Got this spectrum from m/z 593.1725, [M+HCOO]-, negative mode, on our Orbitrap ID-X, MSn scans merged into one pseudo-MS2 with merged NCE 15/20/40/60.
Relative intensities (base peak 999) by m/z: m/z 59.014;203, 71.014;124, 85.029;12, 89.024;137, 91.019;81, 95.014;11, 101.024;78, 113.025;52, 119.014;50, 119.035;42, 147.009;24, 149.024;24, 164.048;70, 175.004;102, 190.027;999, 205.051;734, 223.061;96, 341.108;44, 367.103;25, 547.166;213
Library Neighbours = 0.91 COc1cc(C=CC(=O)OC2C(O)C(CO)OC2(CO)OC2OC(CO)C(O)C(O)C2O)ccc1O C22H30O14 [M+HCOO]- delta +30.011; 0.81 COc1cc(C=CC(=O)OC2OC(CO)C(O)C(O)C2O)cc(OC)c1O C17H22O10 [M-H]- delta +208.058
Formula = C23H32O15
Class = Hydroxycinnamic acids and derivatives
Smiles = COc1cc(C=CC(=O)OC2C(O)C(CO)OC2(CO)OC2OC(CO)C(O)C(O)C2O)cc(OC)c1O
Name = Sibiricose A6
